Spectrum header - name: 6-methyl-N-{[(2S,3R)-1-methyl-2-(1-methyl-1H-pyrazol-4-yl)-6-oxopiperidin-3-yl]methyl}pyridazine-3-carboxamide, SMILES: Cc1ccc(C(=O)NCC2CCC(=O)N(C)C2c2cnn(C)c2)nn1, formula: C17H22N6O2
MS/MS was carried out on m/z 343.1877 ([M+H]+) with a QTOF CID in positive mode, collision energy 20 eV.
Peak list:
[133.077,17%] C8H9N2+,[150.067,12%] C7H8N3O+,[175.088,7%] C10H11N2O+,[194.130,4%] C10H16N3O+,[206.130,100%] C11H16N3O+
CCS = 181.9
